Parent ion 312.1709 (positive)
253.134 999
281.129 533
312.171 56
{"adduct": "[M+H]+", "formula": "C18H21N3O2", "smiles": "CNC(=O)C1(NC(=O)c2cc(C)c3ccccc3n2)CCCC1", "instrument": "Orbitrap ID-X", "collision_energy": "NCE 15"}
